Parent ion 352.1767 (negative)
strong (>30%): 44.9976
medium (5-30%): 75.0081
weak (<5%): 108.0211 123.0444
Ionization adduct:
[M+HCOO]-
Anyone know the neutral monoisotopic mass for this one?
307.1784
Formulas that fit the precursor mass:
C17H25NO4 (+0.5 ppm), C10H25N7O2S (-1.8 ppm), C11H26N5O3P (+3.8 ppm); 9 CHNOPSFCl formulas within 5 ppm
What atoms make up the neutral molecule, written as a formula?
C17H25NO4
RDBE:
6
Best-matching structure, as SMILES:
COc1cccc(OCC(=O)NCC(O)C2CCCCC2)c1
Which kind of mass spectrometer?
Orbitrap ID-X
CE:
NCE 60%
